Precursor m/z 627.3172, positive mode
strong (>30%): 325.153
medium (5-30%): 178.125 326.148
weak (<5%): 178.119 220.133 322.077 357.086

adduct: [2M+Na]+
neutral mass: 302.1630
formula: C17H22N2O3
smiles: COc1cccc2c1CCN(C(=O)CC1CCC(=O)N1)CC2
instrument: Bruker timsTOF Pro 2
collision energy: 60 eV
ccs: 293.8
